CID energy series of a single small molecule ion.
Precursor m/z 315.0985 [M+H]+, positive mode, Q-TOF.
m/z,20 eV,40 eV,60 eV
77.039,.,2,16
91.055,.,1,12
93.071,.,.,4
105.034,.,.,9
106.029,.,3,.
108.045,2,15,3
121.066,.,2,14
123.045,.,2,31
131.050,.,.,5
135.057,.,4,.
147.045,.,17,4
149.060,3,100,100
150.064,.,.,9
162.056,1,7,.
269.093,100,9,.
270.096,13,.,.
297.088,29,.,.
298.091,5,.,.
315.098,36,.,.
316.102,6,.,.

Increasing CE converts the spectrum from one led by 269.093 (C15H13N2O3+) to one led by 149.060 (C9H9O2+).
1. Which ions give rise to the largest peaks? 297.088 C16H13N2O4+, 269.093 C15H13N2O3+, 149.060 C9H9O2+, 147.045 C9H7O2+, 123.045 C7H7O2+, 121.066 C8H9O+, 108.045 C6H6NO+, 91.055 C7H7+
2. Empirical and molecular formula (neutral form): C16H14N2O5
3. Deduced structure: O=C(NCc1ccc2c(c1)OCCO2)c1ccc(C(=O)O)nc1
4. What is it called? 5-{[(2,3-dihydro-1,4-benzodioxin-6-yl)methyl]carbamoyl}pyridine-2-carboxylic acid
